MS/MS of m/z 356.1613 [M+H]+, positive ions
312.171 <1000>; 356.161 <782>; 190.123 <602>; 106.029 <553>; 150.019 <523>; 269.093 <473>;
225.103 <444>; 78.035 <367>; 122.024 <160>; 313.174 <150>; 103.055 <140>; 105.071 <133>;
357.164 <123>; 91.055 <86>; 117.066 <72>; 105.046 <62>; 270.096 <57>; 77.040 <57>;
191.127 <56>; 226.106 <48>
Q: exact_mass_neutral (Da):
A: 355.1532
Q: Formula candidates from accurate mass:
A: C12H21N9O2S (+0.4 ppm), C19H21N3O4 (+2.3 ppm), C12H26FN5O2S2 (+8.0 ppm); 58 CHNOPSFCl formulas within 10 ppm
Q: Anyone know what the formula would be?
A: C19H21N3O4
Q: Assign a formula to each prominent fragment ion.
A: 312.171 C18H22N3O2+; 190.123 C12H16NO+; 106.029 C6H4NO+
Q: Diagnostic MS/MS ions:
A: 91.055 = benzyl/tropylium
Q: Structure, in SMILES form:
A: O=C(NC(CN1CCOCC1)c1ccccc1)c1ccc(C(=O)O)nc1
Q: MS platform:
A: Bruker timsTOF Pro 2
Q: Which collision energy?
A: stepped 20/40/60 eV
Q: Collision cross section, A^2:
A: 191.8
